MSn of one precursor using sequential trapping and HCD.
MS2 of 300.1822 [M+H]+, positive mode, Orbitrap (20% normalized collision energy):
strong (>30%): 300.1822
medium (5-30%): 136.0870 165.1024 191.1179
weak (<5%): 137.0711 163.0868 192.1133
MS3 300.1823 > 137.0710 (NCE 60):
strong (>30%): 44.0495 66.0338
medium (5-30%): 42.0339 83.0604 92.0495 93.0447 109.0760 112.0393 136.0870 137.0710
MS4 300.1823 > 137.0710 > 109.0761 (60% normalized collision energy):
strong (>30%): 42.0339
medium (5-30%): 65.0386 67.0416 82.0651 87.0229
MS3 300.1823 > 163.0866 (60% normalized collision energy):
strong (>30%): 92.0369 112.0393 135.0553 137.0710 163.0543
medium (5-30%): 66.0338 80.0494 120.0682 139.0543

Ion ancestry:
C16H22N5O+ -(C9H13N3)-> C7H9N2O+ -(CO)-> C6H9N2+
C16H22N5O+ -(C7H11N3)-> C9H11N2O+
1. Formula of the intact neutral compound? C16H21N5O
2. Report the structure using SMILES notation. CCOc1cccnc1N1CCN(c2cc(C)ncn2)CC1
